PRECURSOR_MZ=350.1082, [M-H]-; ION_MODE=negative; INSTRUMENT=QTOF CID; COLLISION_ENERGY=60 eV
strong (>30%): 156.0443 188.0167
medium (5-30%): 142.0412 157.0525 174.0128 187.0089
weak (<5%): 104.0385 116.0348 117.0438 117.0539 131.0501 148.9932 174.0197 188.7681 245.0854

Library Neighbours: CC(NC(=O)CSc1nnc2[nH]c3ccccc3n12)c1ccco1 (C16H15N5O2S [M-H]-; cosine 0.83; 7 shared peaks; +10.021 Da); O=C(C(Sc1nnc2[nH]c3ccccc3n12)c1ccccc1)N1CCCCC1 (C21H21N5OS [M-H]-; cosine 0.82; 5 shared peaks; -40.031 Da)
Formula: C18H17N5OS
Fragments: 187.0089 C8H3N4S-; 174.0128 C8H4N3S-; 157.0525 C8H5N4-; 142.0412 C8H4N3-
Rdbe: 13
Smiles: C(Sc1n[nH]c2nc3ccccc3n12)(C(=O)N(C)C)c1ccccc1
